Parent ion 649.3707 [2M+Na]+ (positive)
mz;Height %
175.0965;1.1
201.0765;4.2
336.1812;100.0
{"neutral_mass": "313.1903", "formula": "C17H23N5O", "groups": "urea; benzene ring", "smiles": "CCCc1ccc(NC(=O)NC2CCCn3nc(C)nc32)cc1", "name": "3-{2-methyl-5H,6H,7H,8H-[1,2,4]triazolo[1,5-a]pyridin-8-yl}-1-(4-propylphenyl)urea", "instrument": "Bruker timsTOF Pro 2", "collision_energy": "stepped 20/40/60 eV", "ccs": "268.2"}
